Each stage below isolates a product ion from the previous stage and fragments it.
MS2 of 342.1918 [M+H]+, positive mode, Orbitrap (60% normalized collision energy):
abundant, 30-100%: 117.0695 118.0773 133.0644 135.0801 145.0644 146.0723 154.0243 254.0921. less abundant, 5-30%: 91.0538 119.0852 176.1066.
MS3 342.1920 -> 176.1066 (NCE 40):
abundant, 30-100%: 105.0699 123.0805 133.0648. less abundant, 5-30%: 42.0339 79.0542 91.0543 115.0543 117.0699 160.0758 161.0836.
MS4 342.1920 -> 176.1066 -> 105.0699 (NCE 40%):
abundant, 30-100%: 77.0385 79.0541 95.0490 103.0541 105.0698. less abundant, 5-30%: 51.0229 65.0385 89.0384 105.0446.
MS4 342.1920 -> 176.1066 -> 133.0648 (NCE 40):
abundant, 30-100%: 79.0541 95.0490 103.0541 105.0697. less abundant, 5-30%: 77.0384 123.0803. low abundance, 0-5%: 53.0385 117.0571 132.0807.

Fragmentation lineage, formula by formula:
C18H24N5O2+ -(C7H10N4O)-> C11H14NO+ -(C3H5NO)-> C8H9+
C18H24N5O2+ -(C7H10N4O)-> C11H14NO+ -(C2H5N)-> C9H9O+
{"formula": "C18H23N5O2", "smiles": "n1cc(NC(=O)c2cc(C)c(CNC)c(C)c2)c(C(=O)NC2CC2)[nH]1"}
